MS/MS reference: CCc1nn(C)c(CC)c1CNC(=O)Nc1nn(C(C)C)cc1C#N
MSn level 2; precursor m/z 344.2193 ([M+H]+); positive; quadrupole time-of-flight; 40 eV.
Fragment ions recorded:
  <peak mz="123.093" i="88"/> C7H11N2+
  <peak mz="136.100" i="28"/> C8H12N2+
  <peak mz="139.124" i="115"/> C8H15N2+
  <peak mz="151.124" i="999"/> C9H15N2+
  <peak mz="194.129" i="66"/> C10H16N3O+
CCS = 185.3
